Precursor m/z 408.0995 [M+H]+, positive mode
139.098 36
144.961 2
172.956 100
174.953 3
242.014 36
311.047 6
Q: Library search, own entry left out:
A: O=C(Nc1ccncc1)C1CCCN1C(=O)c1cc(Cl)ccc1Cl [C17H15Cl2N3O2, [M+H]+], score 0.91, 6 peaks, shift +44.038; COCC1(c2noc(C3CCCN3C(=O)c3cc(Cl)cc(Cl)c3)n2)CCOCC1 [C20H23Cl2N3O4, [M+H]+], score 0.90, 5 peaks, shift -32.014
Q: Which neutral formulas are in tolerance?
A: C18H19Cl2N5O2 (+1.6 ppm), C19H19FNO6P (-2.9 ppm), C16H15ClFN7O3 (+3.3 ppm), C14H25ClF2NO4PS (+5.8 ppm), C17H16F2N5O3P (-9.0 ppm); 197 CHNOPSFCl formulas within 10 ppm
Q: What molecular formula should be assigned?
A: C18H19Cl2N5O2
Q: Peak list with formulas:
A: 242.014 C11H10Cl2NO+, 172.956 C7H3Cl2O+, 139.098 C6H11N4+
Q: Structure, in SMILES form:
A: O=C(Nc1nnc2n1CCCC2)C1CCCN1C(=O)c1cc(Cl)cc(Cl)c1
Q: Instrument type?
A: Bruker timsTOF Pro 2
Q: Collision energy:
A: 40 eV
Q: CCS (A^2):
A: 197.4
